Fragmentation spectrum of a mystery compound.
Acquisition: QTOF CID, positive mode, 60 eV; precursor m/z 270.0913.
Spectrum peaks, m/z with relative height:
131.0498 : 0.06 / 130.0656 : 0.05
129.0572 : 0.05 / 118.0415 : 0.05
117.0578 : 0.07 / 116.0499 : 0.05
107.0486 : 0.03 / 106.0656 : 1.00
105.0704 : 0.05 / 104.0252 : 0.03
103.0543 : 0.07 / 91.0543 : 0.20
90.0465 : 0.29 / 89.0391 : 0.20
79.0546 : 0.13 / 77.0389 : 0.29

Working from [M+H]+: M = 270.0913 - 1.0073 = 269.0840 Da.
Accurate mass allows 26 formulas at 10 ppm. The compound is C11H15N3O3S (+2.3 ppm, 6 rings plus double bonds).
Identify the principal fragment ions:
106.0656 C7H8N+, loss of C4H8N2O3S
91.0543 C7H7+, loss of C4H9N3O3S; benzyl/tropylium
90.0465 C7H6+, loss of C4H10N3O3S
89.0391 C7H5+, loss of C4H11N3O3S
77.0389 C6H5+, loss of C5H11N3O3S; phenyl
It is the C11H15N3O3S compound drawn as NC(=O)c1ccc(CN(C2CC2)S(N)(=O)=O)cc1.
